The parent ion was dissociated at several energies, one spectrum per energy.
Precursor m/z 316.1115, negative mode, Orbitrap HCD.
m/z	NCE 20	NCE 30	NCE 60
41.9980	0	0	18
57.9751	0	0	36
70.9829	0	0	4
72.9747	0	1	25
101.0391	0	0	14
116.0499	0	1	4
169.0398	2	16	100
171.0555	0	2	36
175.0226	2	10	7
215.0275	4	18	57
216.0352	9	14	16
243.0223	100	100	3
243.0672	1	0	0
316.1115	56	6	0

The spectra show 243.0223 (C12H7N2O2S-) as the strongest signal at low energy, with 169.0398 (C10H5N2O-) taking its place at high energy.
Question: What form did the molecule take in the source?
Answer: [M-H]-
Question: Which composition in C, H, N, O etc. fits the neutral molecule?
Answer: C16H19N3O2S
Question: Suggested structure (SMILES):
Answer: CCN(CC)C(=O)CSc1nc(=O)cc(-c2ccccc2)[nH]1
